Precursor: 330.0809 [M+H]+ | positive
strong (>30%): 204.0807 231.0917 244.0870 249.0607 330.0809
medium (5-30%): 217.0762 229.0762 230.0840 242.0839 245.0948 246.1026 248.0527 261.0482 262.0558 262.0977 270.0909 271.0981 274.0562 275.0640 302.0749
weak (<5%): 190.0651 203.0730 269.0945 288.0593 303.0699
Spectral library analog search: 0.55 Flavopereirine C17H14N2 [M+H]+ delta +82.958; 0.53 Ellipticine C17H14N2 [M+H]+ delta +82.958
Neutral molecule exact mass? 329.0735
Best-fit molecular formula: C18H11N5S
What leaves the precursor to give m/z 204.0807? C3H2N4S
Record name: 2-phenyl-4-[1,2,4]triazolo[3,4-b][1,3,4]thiadiazol-6-ylquinoline
Which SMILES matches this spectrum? c1ccc(-c2cc(-c3nn4cnnc4s3)c3ccccc3n2)cc1
MS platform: Orbitrap ID-X
Collision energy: 45% (normalized)
